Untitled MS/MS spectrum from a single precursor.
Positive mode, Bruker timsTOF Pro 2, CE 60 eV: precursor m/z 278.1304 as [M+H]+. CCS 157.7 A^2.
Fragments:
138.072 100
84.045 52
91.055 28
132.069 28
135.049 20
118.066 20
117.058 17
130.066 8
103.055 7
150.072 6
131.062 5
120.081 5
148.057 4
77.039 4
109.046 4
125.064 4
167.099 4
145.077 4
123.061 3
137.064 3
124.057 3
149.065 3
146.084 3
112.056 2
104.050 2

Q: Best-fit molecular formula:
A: C14H16FN3O2
Q: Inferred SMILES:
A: O=C1CCC(C(=O)Nc2ccc3c(c2F)CCNC3)N1
Q: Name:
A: N-(5-fluoro-1,2,3,4-tetrahydroisoquinolin-6-yl)-5-oxopyrrolidine-2-carboxamide
